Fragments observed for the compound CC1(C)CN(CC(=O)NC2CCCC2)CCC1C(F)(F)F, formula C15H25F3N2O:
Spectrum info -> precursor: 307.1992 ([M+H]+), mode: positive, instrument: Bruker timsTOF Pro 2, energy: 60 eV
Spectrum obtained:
79.054 = 5.7, 91.055 = 7.4, 97.045 = 7.2, 103.035 = 7.9, 105.070 = 7.0, 109.045 = 11.0, 111.061 = 18.1, 123.061 = 5.6, 125.077 = 10.0, 131.067 = 8.1, 138.053 = 6.0, 152.069 = 7.2, 154.103 = 13.3, 166.084 = 13.1, 174.109 = 17.1, 194.116 = 100.0
CCS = 173.5
